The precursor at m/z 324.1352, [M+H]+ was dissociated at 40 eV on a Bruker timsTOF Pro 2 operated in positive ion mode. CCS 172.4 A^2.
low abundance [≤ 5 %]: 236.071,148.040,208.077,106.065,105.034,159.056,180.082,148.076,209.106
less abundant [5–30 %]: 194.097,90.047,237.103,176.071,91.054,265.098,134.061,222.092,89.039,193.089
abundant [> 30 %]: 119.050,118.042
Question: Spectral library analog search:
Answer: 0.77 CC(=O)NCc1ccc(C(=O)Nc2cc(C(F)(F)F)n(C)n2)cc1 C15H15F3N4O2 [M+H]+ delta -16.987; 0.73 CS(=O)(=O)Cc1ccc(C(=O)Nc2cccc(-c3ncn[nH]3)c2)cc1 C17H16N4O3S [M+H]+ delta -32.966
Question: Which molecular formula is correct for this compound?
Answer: C18H17N3O3
Question: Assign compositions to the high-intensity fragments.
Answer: 194.097 C14H12N+; 119.050 C8H7O+; 90.047 C7H6+
Question: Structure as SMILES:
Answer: CC(=O)NCc1ccc(C(=O)Nc2ccc3c(c2)C(=O)NC3)cc1
